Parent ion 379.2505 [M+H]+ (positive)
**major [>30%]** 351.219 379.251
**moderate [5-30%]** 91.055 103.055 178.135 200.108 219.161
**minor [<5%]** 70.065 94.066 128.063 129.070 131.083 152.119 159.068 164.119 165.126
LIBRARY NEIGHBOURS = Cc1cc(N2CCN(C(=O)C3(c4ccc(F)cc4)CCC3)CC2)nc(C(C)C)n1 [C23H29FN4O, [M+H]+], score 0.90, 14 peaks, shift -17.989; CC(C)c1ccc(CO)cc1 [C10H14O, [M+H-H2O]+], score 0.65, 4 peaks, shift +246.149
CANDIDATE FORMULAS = C22H35ClN2O (-1.5 ppm), C23H30N4O (+3.3 ppm), C15H34N6O3S (+5.1 ppm), C16H27FN10 (+7.4 ppm), C17H35FN4O2S (-8.6 ppm); 31 CHNOPSFCl formulas within 10 ppm
FORMULA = C23H30N4O
SMILES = C(C)(C)c1nc(C)cc(N2CCN(C(=O)C3(c4ccccc4)CCC3)CC2)n1
INSTRUMENT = Bruker timsTOF Pro 2
COLLISION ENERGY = 20/40/60 eV combined
CCS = 198.8
